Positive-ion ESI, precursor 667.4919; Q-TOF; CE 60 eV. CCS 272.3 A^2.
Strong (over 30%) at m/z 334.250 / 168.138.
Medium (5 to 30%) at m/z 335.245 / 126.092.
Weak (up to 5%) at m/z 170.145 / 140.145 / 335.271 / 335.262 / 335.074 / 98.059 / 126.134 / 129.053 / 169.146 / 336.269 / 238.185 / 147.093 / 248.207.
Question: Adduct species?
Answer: [2M+H]+
Question: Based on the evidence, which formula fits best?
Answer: C19H31N3O2
Question: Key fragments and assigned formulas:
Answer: 334.250 C19H32N3O2+, 168.138 C10H18NO+, 126.092 C7H12NO+
Question: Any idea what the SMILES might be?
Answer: Cn1ncc(C2OCCC2C(=O)N2CCCC(C(C)(C)C)C2)c1C
